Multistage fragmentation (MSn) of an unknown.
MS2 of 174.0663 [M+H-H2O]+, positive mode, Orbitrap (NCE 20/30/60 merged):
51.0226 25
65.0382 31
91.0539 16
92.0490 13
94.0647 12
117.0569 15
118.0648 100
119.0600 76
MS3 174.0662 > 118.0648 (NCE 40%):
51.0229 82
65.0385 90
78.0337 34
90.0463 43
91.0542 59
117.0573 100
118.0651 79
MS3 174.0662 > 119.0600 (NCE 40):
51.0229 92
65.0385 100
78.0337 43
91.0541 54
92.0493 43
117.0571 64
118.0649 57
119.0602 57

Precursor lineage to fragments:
C9H8N3O+ -(CN2O)-> C8H8N+
C9H8N3O+ -(C2HNO)-> C7H7N2+
FORMULA: C9H9N3O2
SMILES: Cn1ccc(-c2cc(C(=O)O)[nH]n2)c1
